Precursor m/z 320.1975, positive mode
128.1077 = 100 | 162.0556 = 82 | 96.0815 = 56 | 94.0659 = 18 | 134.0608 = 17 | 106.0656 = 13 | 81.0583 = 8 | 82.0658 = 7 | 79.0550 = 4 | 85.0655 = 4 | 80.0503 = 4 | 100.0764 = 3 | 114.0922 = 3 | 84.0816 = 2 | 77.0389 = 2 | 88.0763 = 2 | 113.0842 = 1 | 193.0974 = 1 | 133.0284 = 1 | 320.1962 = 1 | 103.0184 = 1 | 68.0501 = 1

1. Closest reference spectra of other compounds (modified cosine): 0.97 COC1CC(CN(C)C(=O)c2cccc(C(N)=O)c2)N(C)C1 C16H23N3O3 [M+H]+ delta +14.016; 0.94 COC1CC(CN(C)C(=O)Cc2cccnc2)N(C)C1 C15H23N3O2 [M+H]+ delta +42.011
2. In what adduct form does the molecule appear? [M+H]+
3. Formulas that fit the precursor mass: C17H25N3O3 (+2.0 ppm), C10H22FN9O2 (+6.8 ppm), C14H29N3O3S (-8.6 ppm); 16 CHNOPSFCl formulas within 10 ppm
4. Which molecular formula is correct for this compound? C17H25N3O3
5. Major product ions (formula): 162.0556 C9H8NO2+, 128.1077 C7H14NO+, 96.0815 C6H10N+
6. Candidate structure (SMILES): CNC(=O)c1cccc(C(=O)N(C)CC2CC(OC)CN2C)c1
7. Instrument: Bruker timsTOF Pro 2
8. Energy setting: 40 eV
9. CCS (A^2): 177.0
